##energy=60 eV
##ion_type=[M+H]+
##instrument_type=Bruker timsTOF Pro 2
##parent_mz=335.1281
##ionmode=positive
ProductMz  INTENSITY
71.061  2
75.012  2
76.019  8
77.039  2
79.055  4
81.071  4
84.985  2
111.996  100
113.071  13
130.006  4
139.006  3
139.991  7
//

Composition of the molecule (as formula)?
C16H19ClN4O2
Canonical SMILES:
CCc1nnc(CC2CCC(NC(=O)c3ncccc3Cl)C2)o1
